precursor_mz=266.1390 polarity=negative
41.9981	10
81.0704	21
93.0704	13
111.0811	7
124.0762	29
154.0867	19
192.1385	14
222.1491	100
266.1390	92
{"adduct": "[M-H]-", "candidate_formulas": "C9H22ClN5O2 (+0.3 ppm), C12H23F2NOS (-2.1 ppm), C14H21NO4 (-2.9 ppm); 6 CHNOPSFCl formulas within 5 ppm", "formula": "C14H21NO4", "smiles": "O=C(O)C1CCCN(C(=O)C2CC23CCOCC3)C1", "instrument": "Orbitrap ID-X", "collision_energy": "NCE 30"}
